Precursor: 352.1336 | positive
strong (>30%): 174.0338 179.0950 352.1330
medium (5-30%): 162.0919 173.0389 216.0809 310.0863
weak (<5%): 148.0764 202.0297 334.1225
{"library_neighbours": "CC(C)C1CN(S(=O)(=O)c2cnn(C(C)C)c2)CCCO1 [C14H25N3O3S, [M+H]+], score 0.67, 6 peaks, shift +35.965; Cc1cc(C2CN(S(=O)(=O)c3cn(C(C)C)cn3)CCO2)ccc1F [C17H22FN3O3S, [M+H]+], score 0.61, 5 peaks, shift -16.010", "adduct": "[M+H]+", "formula": "C16H21N3O4S", "precursor_ion": "C16H22N3O4S+", "rdbe": "8", "groups": "phenol; sulfonamide; benzene ring; morpholine; pyrazole", "smiles": "CC(C)n1cc(S(=O)(=O)N2CCOC(c3cccc(O)c3)C2)cn1", "instrument": "Bruker timsTOF Pro 2", "collision_energy": "20 eV", "ccs": "177.6"}
